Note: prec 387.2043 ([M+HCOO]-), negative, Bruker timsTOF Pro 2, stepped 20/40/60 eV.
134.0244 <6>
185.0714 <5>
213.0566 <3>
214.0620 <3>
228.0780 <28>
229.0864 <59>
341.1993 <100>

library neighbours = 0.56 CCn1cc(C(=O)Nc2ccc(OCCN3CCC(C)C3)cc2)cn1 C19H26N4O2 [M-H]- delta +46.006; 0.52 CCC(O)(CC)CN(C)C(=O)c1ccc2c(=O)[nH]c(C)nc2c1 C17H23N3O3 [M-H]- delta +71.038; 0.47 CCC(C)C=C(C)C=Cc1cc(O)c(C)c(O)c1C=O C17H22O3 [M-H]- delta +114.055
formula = C19H26N4O2
smiles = Cc1c(C(=O)Nc2ccc(OCCN3CCC(C)C3)cc2)cnn1C
